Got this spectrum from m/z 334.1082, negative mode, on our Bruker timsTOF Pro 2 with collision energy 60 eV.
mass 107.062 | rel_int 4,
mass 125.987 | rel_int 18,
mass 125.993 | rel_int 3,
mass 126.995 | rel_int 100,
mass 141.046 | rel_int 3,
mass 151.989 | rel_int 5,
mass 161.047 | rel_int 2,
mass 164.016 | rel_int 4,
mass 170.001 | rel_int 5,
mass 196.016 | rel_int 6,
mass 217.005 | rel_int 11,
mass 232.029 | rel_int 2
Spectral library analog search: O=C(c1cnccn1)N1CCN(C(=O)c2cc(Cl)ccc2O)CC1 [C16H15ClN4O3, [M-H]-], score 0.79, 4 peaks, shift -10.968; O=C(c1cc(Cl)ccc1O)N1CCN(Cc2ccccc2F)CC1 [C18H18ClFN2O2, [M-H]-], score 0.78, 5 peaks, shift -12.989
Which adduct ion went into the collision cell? [M-H]-
Possible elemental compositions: C20H17NO4 (-0.8 ppm), C15H18ClN5O2 (+1.7 ppm), C13H19F6NS (+3.7 ppm), C10H19Cl2N9 (+4.3 ppm); 68 CHNOPSFCl formulas within 10 ppm
From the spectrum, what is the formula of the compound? C15H18ClN5O2
Major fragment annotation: 217.005 C12H6ClO2-; 170.001 C7H5ClNO2-; 151.989 C7H3ClNO-; 126.995 C6H4ClO-
Predicted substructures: amide; benzene ring; piperidine; aryl chloride
Annotated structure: CCOc1cc(Cl)ccc1C(=O)N1CCCC(c2nn[nH]n2)C1
